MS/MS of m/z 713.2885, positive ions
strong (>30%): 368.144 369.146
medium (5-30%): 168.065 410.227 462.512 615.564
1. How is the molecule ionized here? [2M+Na]+
2. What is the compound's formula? C18H23N3O2S
3. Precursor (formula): C36H46N6NaO4S2+
4. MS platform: Bruker timsTOF Pro 2
5. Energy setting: 40 eV
6. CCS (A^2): 251.6
